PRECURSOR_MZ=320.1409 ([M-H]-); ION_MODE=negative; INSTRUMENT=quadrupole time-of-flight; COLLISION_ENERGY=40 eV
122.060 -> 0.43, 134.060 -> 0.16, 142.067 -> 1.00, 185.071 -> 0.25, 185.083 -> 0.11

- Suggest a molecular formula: C19H19N3O2
- Elucidated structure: Cc1cc(C(=O)NCc2c(C)cc(C)[nH]c2=O)c2ccccc2n1
